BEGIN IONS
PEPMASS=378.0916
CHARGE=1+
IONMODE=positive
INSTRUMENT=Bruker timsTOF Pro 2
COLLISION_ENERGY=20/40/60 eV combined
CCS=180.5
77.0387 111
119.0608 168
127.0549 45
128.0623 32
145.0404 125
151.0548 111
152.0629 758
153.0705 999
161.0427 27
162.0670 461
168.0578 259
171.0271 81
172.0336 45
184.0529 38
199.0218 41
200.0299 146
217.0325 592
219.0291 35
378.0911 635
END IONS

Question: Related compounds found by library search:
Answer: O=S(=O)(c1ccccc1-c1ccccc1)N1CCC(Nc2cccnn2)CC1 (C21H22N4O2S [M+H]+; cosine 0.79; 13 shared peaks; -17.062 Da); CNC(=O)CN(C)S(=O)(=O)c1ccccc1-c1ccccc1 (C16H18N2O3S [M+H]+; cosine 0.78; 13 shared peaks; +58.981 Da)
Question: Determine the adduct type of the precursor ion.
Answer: [M+H]+
Question: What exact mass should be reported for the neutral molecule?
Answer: 377.0834
Question: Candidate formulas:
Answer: C20H15N3O3S (+2.4 ppm), C10H18F6NO5P (+4.4 ppm), C17H11N7O4 (-7.8 ppm); 140 CHNOPSFCl formulas within 10 ppm
Question: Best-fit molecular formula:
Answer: C20H15N3O3S
Question: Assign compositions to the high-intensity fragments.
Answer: 217.0325 C12H9O2S+; 162.0670 C8H8N3O+; 153.0705 C12H9+; 152.0629 C12H8+; 119.0608 C7H7N2+
Question: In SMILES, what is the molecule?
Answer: O=S(=O)(Nc1nnc(-c2ccccc2)o1)c1ccccc1-c1ccccc1
